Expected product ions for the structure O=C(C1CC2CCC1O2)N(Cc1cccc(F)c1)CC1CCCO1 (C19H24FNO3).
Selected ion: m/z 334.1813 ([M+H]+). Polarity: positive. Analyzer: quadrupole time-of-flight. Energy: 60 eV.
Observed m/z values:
mz: 77.0387 int: 130 ann: C6H5+
mz: 79.0544 int: 160 ann: C6H7+
mz: 81.0337 int: 99 ann: C5H5O+
mz: 83.0295 int: 93
mz: 109.0455 int: 1000 ann: C7H6F+
Ion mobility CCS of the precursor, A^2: 177.4
